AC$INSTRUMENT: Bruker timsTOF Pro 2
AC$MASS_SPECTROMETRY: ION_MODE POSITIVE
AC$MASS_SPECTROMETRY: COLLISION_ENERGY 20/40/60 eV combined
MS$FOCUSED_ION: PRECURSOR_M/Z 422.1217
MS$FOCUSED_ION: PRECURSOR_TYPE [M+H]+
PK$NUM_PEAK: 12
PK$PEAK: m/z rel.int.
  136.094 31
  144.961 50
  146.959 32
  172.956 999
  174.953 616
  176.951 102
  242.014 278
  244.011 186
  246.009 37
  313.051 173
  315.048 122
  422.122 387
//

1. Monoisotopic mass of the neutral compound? 421.1135
2. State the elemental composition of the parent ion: C18H24Cl2F2N3O2+
3. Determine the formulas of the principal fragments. 313.051 C14H15Cl2N2O2+, 242.014 C11H10Cl2NO+, 136.094 C6H12F2N+
4. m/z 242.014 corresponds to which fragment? C11H10Cl2NO+
5. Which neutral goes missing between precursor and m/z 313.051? C4H9F2N
6. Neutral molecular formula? C18H23Cl2F2N3O2
7. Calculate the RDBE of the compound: 7
8. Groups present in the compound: amide, tertiary amine, benzene ring, pyrrolidine, aryl chloride
9. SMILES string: C1CCN(C(=O)c2cc(Cl)ccc2Cl)C1C(=O)NCCN(CC)CC(F)F
10. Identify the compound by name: 1-(2,5-dichlorobenzoyl)-N-{2-[(2,2-difluoroethyl)(ethyl)amino]ethyl}pyrrolidine-2-carboxamide
